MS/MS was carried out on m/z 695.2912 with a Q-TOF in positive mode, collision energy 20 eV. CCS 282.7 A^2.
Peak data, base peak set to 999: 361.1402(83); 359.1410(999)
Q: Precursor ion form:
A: [2M+Na]+
Q: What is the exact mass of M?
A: 336.1508
Q: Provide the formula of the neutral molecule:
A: C17H24N2O3S
